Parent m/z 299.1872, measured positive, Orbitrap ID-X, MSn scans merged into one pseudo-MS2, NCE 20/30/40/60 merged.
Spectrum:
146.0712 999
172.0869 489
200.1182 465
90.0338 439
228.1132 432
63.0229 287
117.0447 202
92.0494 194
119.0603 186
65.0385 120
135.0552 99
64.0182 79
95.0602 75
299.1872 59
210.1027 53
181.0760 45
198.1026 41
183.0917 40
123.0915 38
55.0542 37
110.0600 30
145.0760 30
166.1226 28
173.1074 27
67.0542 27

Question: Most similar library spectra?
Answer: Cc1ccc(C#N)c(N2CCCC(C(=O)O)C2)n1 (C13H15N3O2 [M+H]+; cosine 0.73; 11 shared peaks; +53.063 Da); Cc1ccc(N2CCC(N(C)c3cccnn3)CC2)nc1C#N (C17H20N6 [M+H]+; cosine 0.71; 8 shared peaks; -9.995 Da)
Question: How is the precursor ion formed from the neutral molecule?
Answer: [M+H]+
Question: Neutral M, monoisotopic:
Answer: 298.1794
Question: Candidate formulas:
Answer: C17H22N4O (+1.9 ppm), C13H27FO6 (+2.5 ppm), C15H27N2O2P (-3.7 ppm); 8 CHNOPSFCl formulas within 5 ppm
Question: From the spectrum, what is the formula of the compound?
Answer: C17H22N4O
Question: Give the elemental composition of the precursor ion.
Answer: C17H23N4O+
Question: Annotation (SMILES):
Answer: C1CCN(C(=O)C2CCN(c3nc(C)ccc3C#N)CC2)C1
